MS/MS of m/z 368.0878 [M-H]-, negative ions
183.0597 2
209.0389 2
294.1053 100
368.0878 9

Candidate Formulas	C16H17F2N3O3S (-2.1 ppm), C16H20ClF4NS (+2.6 ppm), C9H22F2N3O6PS (+4.3 ppm); 62 CHNOPSFCl formulas within 5 ppm
Formula	C16H17F2N3O3S
Class	Benzene and substituted derivatives / Anilides
Groups	amide, thioether, benzene ring, pyrimidine
Smiles	CCCc1cc(=O)[nH]c(SCC(=O)Nc2ccc(OC(F)F)cc2)n1
Name	MMP-9-IN-1
Instrument	Orbitrap ID-X
Collision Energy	NCE 20%
